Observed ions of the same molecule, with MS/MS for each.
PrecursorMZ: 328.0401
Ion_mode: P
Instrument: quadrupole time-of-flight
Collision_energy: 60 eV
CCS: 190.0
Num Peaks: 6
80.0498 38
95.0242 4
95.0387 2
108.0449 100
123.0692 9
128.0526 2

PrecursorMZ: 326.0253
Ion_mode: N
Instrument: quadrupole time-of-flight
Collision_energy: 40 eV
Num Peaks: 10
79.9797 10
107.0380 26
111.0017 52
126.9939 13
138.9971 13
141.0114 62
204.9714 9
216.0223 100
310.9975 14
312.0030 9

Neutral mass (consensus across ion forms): 327.0328 from 328.0401 as [M+H]+; 327.0326 from 326.0253 as [M-H]-
- So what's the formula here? C14H14ClNO4S
- Which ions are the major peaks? from the [M+H]+ precursor, 123.0692 C7H9NO+; 108.0449 C6H6NO+; 80.0498 C5H6N+
- Structure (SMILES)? COc1ccccc1NS(=O)(=O)c1cc(Cl)ccc1OC
